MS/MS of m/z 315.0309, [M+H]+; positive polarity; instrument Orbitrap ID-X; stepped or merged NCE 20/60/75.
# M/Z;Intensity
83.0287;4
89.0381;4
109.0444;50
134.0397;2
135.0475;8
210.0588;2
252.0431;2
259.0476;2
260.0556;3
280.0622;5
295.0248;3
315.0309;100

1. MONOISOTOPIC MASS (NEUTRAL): 314.0234
2. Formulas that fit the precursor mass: C9H4F6N4O2 (-0.7 ppm), C14H7ClF4N2 (+0.7 ppm), C8H11F5O5S (-3.5 ppm); 48 CHNOPSFCl formulas within 5 ppm
3. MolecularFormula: C14H7ClF4N2
4. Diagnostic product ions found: 109.0444 = fluorobenzyl
5. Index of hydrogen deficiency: 10
6. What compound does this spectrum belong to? 8-chloro-2-(4-fluorophenyl)-6-(trifluoromethyl)imidazo[1,2-a]pyridine
7. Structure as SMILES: Fc1ccc(-c2cn3cc(C(F)(F)F)cc(Cl)c3n2)cc1
